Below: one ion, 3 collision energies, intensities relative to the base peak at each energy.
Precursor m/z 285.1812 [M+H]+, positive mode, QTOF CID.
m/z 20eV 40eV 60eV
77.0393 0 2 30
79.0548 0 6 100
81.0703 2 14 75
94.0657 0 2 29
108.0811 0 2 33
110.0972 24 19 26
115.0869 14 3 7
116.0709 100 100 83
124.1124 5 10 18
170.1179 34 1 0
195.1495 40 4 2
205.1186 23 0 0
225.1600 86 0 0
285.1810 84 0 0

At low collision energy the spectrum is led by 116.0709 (C5H10NO2+); at high energy, 79.0548 (C6H7+) takes over.
1. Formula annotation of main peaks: 225.1600 C12H21N2O2+, 205.1186 C8H17N2O4+, 195.1495 C11H19N2O+, 170.1179 C9H16NO2+, 124.1124 C8H14N+, 116.0709 C5H10NO2+, 115.0869 C5H11N2O+, 110.0972 C7H12N+
2. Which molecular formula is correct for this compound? C14H24N2O4
3. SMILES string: COCC(=O)N1CCN(C(=O)COC)C2CCCCC21
